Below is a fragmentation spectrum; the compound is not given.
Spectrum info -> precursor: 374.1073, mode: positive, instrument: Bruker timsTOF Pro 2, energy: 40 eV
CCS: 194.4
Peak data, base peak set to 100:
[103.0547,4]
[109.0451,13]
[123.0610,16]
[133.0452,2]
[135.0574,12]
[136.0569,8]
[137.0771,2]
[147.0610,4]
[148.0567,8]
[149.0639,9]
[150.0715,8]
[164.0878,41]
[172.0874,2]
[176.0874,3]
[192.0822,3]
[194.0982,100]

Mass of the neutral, [M+H]+ basis: 374.1073 - 1.0073 = 373.1000 Da
Mass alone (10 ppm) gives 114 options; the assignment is C19H17ClFN3O2, error +1.9 ppm, RDBE 12.
Diagnostic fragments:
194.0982 C11H13FNO+, loss of C8H5ClN2O
164.0878 C10H11FN+, loss of C9H7ClN2O2
149.0639 C9H8FN+, loss of C10H10ClN2O2
148.0567 C9H7FN+, loss of C10H11ClN2O2
136.0569 C8H7FN+, loss of C11H11ClN2O2
123.0610 C8H8F+, loss of C11H10ClN3O2
109.0451 C7H6F+, loss of C12H12ClN3O2; fluorobenzyl
Possible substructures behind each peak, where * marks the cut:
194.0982 *CN1CCOC(c2ccc(F)cc2)C1
123.0610 *CC(*)c1ccc(F)cc1
109.0451 *C(*)c1ccc(F)cc1
Everything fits Fc1ccc(C2CN(Cc3nc(-c4cccc(Cl)c4)no3)CCO2)cc1, a C19H17ClFN3O2 molecule.
